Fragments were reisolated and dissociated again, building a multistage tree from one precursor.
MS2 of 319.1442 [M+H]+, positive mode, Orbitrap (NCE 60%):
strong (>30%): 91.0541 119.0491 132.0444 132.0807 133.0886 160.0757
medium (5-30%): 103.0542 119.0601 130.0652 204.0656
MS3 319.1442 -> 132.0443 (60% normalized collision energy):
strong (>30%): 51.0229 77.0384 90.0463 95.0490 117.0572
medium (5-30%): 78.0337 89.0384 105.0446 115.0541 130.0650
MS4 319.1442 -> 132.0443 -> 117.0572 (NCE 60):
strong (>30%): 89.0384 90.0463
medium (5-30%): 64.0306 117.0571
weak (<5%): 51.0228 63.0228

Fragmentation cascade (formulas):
C20H19N2O2+ -(C12H13NO)-> C8H6NO+
Question: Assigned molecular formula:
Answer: C20H18N2O2
Question: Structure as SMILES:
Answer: Cc1ccc(-c2cc(C(=O)N3CCCc4ccccc43)no2)cc1
